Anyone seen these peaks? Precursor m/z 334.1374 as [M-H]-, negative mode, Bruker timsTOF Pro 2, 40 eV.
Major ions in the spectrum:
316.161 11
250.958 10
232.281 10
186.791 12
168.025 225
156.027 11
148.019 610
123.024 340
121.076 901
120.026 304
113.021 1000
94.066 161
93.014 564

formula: C17H19F2N3O2
smiles: CC1Cc2c(nn(C)c2C(=O)NCc2cc(F)ccc2F)C(C)O1
name: rac-(5R,7S)-N-[(2,5-difluorophenyl)methyl]-2,5,7-trimethyl-2H,4H,5H,7H-pyrano[3,4-c]pyrazole-3-carboxamide
